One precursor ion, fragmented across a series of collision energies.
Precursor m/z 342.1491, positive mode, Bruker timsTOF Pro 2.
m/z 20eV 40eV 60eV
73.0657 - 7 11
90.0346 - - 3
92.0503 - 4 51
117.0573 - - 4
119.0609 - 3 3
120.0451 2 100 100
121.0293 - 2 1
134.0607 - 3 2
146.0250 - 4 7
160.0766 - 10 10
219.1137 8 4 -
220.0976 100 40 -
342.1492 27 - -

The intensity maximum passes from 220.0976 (C12H14NO3+) at low energy to 120.0451 (C7H6NO+) at high energy.
Precursor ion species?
[M+H]+
Which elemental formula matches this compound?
C15H23N3O4S
Proposed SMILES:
CCC(OC)C(=O)Nc1ccc(C(=O)N=S(C)(=O)N(C)C)cc1
